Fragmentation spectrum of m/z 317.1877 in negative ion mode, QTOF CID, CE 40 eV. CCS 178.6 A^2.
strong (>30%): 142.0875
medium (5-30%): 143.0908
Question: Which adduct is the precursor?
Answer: [M-H]-
Question: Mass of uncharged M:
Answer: 318.1943
Question: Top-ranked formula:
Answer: C18H26N2O3
Question: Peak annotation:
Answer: 142.0875 C7H12NO2-
Question: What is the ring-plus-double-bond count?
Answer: 7
Question: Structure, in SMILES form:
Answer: c1cccc(C(C)(C)CNC(=O)N2CC(C)CC(C(=O)O)C2)c1
Question: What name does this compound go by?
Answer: 5-methyl-1-[(2-methyl-2-phenylpropyl)carbamoyl]piperidine-3-carboxylic acid
